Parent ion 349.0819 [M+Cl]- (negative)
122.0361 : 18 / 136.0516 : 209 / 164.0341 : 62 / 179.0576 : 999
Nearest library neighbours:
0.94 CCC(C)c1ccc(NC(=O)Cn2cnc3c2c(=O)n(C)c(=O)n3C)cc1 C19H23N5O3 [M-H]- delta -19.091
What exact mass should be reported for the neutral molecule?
314.1127
Write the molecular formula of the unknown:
C14H14N6O3
Annotate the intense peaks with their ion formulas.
179.0576 C7H7N4O2-
Which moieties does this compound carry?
amide; pyridine; imidazole; pyrimidine
Suggested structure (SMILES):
Cn1c(=O)c2c(ncn2CC(=O)Nc2ccncc2)n(C)c1=O
What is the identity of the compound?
2-(1,3-dimethyl-2,6-dioxo-1,2,3,6-tetrahydro-7H-purin-7-yl)-N-(4-pyridinyl)acetamide
Instrument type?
Orbitrap ID-X
Which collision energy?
NCE 60%
